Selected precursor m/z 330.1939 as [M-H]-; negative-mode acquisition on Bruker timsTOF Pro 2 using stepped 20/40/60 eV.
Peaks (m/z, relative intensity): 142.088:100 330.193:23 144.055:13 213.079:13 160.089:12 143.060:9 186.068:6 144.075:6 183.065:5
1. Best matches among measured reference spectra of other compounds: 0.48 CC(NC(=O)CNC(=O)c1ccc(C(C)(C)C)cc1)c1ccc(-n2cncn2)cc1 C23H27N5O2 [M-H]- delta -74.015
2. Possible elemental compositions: C17H25N5O2 (+1.1 ppm), C17H33NOS2 (+2.5 ppm), C14H29ClF3N3 (+2.9 ppm), C16H30ClN3O2 (-4.5 ppm); 17 CHNOPSFCl formulas within 10 ppm
3. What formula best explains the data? C17H25N5O2
4. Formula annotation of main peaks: 183.065 C10H7N4-; 144.055 C8H6N3-; 143.060 C9H7N2-
5. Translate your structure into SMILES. CC(C)CC(CO)NC(=O)NC(C)c1cccc(-n2cncn2)c1
